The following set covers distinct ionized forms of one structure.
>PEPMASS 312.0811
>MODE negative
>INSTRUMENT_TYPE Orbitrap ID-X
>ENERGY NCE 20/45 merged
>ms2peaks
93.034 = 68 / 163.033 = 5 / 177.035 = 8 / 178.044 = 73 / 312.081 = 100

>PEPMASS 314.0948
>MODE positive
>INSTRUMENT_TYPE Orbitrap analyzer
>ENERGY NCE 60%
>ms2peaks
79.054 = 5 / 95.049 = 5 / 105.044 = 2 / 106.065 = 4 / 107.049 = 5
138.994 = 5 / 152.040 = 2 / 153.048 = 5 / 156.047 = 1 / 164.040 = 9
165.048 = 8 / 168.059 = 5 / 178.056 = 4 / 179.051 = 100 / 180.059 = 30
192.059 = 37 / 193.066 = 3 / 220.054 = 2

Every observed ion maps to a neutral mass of 313.0884 from 312.0811 as [M-H]-, 313.0875 from 314.0948 as [M+H]+.
- What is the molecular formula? C16H15N3O2S
- For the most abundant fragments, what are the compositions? from the [M-H]- precursor, 163.033 C8H7N2S-, 93.034 C6H5O-
- Any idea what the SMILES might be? c1(C)cc(C)nc2nc(NC(=O)COc3ccccc3)sc12
